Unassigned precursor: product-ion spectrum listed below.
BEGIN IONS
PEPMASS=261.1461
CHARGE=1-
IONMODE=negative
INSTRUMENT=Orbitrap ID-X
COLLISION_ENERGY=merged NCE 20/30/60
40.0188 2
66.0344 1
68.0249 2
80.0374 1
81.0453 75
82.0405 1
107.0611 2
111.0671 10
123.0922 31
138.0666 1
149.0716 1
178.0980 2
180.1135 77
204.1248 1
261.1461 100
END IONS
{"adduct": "[M-H]-", "neutral_mass": "262.1542", "precursor_ion": "C12H17N6O-", "formula": "C12H18N6O", "groups": "amide, pyrazole", "smiles": "Cc1c(C(=O)N(C)Cc2ncn[nH]2)cnn1C(C)C"}
